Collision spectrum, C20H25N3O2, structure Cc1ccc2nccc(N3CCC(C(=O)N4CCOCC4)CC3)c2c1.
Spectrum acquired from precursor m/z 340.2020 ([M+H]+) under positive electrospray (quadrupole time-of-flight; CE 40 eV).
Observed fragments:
mz 340.203; i 1000; assignment C20H26N3O2+ / mz 182.118; i 379; assignment C10H16NO2+ / mz 253.134; i 193; assignment C16H17N2O+ / mz 225.139; i 112; assignment C15H17N2+ / mz 171.092; i 64; assignment C11H11N2+ / mz 114.056; i 54; assignment C5H8NO2+ / mz 144.082; i 27; assignment C10H10N+ / mz 185.108; i 25; assignment C12H13N2+ / mz 183.092; i 23; assignment C12H11N2+ / mz 70.029; i 21; assignment C3H4NO+
